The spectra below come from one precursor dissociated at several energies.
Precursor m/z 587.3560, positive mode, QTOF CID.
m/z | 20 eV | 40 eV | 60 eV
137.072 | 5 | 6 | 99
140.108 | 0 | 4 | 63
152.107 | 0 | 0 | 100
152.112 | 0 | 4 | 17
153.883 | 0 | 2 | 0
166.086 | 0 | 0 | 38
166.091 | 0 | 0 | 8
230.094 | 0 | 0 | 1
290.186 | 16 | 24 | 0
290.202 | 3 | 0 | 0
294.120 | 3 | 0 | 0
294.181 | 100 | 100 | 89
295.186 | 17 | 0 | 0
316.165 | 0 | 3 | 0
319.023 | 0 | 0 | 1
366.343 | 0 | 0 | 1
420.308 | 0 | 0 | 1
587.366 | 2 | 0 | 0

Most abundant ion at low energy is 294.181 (C15H24N3O3+); at high energy it is 152.107 (C9H14NO+).
ADDUCT: [2M+H]+
FRAGMENTS: 294.181 C15H24N3O3+, 166.086 C9H12NO2+, 152.107 C9H14NO+, 140.108 C8H14NO+, 137.072 C7H9N2O+
FORMULA: C15H23N3O3
SMILES: Cc1nn(C)c(C)c1C(=O)N1CCCC(CCC(=O)O)C1
